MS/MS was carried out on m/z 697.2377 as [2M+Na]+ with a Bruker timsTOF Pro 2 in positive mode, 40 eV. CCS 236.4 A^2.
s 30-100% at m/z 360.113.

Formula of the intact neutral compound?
C16H17F2N3O3
How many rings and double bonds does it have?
9
